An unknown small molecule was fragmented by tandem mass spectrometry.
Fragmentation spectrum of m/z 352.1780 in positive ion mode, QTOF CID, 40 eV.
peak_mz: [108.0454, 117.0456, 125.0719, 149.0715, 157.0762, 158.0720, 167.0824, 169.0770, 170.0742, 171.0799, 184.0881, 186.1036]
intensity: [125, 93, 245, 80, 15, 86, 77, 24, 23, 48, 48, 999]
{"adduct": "[M+H]+", "formula": "C19H21N5O2", "groups": "amide; aniline nitrogen; nitrile; pyridine; pyrrolidine", "smiles": "CC(=O)NCc1cc(OC2CCN(c3ccc(C#N)c(C)n3)C2)ccn1"}
